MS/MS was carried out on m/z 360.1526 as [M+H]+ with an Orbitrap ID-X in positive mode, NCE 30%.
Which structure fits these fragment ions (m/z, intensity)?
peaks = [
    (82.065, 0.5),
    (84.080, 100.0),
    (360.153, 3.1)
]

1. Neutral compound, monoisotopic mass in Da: 359.1457
2. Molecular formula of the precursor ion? C16H21F3N3O3+
3. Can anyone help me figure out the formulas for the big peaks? 84.080 C5H10N+
4. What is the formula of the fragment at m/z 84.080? C5H10N+
5. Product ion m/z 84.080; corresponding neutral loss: C11H11F3N2O3
6. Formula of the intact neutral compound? C16H20F3N3O3
7. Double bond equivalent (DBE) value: 7
8. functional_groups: amide, tertiary amine, piperazine, pyrrolidine, furan, trifluoromethyl
9. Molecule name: 1-(1-methylpyrrolidine-2-carbonyl)-4-[2-(trifluoromethyl)furan-3-carbonyl]piperazine
10. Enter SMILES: C(=O)(C1CCCN1C)N1CCN(C(=O)c2ccoc2C(F)(F)F)CC1
